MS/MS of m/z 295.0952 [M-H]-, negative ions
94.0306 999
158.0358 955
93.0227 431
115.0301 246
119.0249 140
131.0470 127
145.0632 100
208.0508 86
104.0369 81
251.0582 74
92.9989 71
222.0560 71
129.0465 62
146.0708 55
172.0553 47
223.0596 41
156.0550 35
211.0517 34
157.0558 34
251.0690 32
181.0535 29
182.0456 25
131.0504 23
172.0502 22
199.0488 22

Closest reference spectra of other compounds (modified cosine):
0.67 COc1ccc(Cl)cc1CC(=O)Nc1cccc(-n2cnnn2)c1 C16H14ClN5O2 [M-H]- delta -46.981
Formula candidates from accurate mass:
C16H15F3O2 (+0.2 ppm), C14H12N6O2 (+1.0 ppm), C12H17N4O3P (-4.6 ppm); 43 CHNOPSFCl formulas within 10 ppm
Which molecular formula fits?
C14H12N6O2
Annotated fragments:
211.0517 C12H7N2O2-; 119.0249 C6H3N2O-; 94.0306 C5H4NO-
What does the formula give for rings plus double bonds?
12
Identify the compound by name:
6-hydroxy-N-[3-(5-methyl-1H-1,2,3,4-tetrazol-1-yl)phenyl]pyridine-3-carboxamide
Canonical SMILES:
Cc1nnnn1-c1cccc(NC(=O)c2ccc(=O)[nH]c2)c1
Instrument:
Bruker timsTOF Pro 2
CE:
60 eV
Collision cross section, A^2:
169.9
